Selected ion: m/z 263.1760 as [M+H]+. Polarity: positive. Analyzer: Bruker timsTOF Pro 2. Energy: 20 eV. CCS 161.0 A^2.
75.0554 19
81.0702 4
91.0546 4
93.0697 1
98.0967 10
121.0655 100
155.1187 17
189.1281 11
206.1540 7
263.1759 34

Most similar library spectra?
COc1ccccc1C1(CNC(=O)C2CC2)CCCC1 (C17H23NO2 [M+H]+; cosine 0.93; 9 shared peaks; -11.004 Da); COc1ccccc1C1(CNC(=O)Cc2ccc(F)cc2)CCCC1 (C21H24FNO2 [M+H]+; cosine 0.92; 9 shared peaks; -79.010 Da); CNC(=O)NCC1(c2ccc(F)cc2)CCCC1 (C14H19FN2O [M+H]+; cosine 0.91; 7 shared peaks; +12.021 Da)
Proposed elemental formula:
C15H22N2O2
rdbe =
6
Assigned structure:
COc1ccccc1C1(CNC(=O)CN)CCCC1
